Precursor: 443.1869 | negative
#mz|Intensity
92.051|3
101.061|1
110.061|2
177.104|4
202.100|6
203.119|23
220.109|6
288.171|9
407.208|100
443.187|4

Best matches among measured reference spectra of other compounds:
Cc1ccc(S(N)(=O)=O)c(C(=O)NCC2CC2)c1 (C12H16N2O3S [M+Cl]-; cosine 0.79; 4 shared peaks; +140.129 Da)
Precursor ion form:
[M+Cl]-
Which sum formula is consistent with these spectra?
C23H28N4O3
Can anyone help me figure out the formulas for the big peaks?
407.208 C23H27N4O3-; 288.171 C16H22N3O2-; 220.109 C11H14N3O2-; 203.119 C12H15N2O-; 177.104 C10H13N2O-; 92.051 C6H6N-
Unsaturation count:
12
functional_groups:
amide; benzene ring; pyridine; piperidine
Elucidated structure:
CC(C)(C)C(=O)Nc1ccncc1C(=O)N1CCC(C(=O)Nc2ccccc2)CC1
Chemical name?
1-[4-(2,2-dimethylpropanamido)pyridine-3-carbonyl]-N-phenylpiperidine-4-carboxamide
Which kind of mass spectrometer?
Bruker timsTOF Pro 2
Collision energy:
stepped 20/40/60 eV
Collision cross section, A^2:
209.7
